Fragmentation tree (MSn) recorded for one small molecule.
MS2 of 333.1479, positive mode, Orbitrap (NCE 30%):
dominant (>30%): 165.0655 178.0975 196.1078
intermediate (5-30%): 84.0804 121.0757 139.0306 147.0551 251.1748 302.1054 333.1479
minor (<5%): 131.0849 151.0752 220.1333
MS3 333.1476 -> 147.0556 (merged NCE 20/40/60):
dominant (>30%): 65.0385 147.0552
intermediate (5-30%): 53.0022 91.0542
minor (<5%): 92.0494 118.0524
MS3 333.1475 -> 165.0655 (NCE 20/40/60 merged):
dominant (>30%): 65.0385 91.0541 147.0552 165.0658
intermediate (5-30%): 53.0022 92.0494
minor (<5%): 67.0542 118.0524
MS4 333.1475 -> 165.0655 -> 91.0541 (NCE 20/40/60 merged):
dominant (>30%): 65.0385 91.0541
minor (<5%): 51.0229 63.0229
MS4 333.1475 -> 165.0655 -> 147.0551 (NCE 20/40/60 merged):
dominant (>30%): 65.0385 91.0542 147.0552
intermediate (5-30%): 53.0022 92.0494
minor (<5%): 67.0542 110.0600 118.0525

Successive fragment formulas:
C17H22ClN4O+ -(C9H15ClN2)-> C8H7N2O+
What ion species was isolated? [M+H]+. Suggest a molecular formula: C17H21ClN4O. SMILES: CN1CCCC1c1cc(C(=O)NCCc2ccc(Cl)cc2)n[nH]1.
